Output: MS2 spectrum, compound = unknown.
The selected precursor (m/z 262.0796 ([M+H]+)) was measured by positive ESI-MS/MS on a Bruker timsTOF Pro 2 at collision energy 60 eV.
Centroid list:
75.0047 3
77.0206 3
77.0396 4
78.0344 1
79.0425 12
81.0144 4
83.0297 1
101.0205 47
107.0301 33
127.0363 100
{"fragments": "127.0363 C7H5F2+", "formula": "C13H9F2N3O", "smiles": "O=c1n(Cc2cc(F)cc(F)c2)nc2ccccn12"}
